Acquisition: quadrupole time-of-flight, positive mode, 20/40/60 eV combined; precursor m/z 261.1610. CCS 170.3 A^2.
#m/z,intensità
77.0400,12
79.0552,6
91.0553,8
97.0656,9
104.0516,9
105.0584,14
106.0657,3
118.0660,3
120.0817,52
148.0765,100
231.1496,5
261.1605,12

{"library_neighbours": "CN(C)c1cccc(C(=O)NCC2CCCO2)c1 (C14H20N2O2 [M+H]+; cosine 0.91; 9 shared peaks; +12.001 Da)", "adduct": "[M+H-H2O]+", "neutral_mass": "278.1630", "candidate_formulas": "C15H22N2O3 (+4.5 ppm), C13H24F2N2S (+5.3 ppm), C10H23ClN6O (+7.6 ppm), C9H23N6O2P (+8.2 ppm); 13 CHNOPSFCl formulas within 10 ppm", "formula": "C15H22N2O3", "fragments": "148.0765 C9H10NO+, 120.0817 C8H10N+, 105.0584 C7H7N+, 104.0516 C7H6N+, 97.0656 C6H9O+, 91.0553 C7H7+, 79.0552 C6H7+, 77.0400 C6H5+", "diagnostic_ions": "77.0400 = phenyl", "smiles": "CN(C)c1cccc(C(=O)NCC2(O)CCOCC2)c1"}
